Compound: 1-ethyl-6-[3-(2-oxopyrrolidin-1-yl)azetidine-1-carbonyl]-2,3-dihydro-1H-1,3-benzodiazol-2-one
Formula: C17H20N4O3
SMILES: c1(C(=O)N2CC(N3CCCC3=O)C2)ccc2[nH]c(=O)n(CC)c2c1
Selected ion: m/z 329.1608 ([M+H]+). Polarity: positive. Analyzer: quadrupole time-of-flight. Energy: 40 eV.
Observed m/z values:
96.081 ... 13, 98.060 ... 11, 112.076 ... 5, 124.076 ... 27, 142.087 ... 48, 161.036 ... 10, 161.072 ... 37, 189.067 ... 100
